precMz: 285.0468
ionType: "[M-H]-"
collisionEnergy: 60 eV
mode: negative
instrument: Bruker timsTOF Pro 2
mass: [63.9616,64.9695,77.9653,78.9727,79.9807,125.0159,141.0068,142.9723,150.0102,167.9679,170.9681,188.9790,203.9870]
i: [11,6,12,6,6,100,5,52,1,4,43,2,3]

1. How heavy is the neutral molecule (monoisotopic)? 286.0543
2. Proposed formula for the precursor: C12H14ClN2O2S-
3. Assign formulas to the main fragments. 170.9681 C7H4ClOS-; 142.9723 C6H4ClS-; 125.0159 C7H6Cl-
4. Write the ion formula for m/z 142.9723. C6H4ClS-
5. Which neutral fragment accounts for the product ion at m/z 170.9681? C5H10N2O
6. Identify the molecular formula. C12H15ClN2O2S
7. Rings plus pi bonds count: 6
8. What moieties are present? nitrile; sulfonamide; benzene ring; aryl chloride
9. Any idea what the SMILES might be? CCC(CC#N)NS(=O)(=O)c1ccc(Cl)cc1C
